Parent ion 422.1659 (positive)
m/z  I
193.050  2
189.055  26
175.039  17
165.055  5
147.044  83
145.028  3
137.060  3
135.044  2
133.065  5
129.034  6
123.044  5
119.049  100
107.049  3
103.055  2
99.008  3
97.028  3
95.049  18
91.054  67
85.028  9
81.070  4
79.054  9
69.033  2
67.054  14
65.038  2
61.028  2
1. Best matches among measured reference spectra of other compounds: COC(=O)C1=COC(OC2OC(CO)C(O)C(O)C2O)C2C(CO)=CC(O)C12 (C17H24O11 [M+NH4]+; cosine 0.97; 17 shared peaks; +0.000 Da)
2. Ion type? [M+NH4]+
3. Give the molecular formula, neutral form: C17H24O11
4. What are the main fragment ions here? 147.044 C9H7O2+, 119.049 C8H7O+, 91.054 C7H7+
5. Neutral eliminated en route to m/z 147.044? C8H21NO9
6. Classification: Prenol lipids / Terpene glycosides
7. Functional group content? ester; alcohol; methoxy; glycoside
8. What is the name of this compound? Gardenoside
9. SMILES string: O1C=C(C(=O)OC)C2C=CC(O)(CO)C2C1OC1OC(CO)C(O)C(O)C1O
10. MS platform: Orbitrap ID-X
11. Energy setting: NCE 60%
